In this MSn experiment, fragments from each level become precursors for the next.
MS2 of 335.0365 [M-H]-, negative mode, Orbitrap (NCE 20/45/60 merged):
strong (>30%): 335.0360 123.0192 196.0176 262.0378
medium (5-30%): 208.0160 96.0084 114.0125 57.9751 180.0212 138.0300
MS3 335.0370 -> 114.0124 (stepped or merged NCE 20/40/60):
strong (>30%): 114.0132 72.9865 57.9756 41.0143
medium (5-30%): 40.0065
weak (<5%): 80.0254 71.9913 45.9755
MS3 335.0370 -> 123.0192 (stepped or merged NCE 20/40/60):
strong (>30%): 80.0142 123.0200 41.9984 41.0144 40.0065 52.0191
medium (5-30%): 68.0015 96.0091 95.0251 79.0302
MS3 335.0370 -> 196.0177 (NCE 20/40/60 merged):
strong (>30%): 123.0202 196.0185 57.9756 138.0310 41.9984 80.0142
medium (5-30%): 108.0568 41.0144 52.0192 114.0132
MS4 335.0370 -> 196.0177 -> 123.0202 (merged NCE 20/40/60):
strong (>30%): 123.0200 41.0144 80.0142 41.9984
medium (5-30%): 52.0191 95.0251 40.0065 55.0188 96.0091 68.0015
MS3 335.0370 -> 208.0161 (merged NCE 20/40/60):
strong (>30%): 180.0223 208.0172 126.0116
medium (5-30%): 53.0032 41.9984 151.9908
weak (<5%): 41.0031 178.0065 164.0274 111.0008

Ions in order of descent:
C14H12ClN4O2S- -(C11H8ClNO2)-> C3H4N3S-
C14H12ClN4O2S- -(C9H9ClN2S)-> C5H3N2O2-
Provide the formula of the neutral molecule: C14H13ClN4O2S. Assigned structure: Cc1nnc(NC(=O)C2CC(=O)N(c3ccc(Cl)cc3)C2)s1. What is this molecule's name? 1-(4-chlorophenyl)-N-(5-methyl-1,3,4-thiadiazol-2-yl)-5-oxo-3-pyrrolidinecarboxamide.
